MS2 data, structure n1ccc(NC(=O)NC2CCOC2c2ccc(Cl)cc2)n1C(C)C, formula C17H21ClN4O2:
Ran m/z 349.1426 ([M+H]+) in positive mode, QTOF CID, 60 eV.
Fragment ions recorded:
peak_mz:
82.0400, 84.0557, 110.0354, 115.0545, 116.0625, 125.0157, 127.0550, 128.0626, 130.0658, 135.0445, 138.0115, 144.0814, 145.0894, 151.0294, 168.0581
Relative:
0.18, 0.64, 0.98, 0.34, 0.43, 1.00, 0.28, 0.46, 0.30, 0.13, 0.14, 0.22, 0.32, 0.16, 0.13
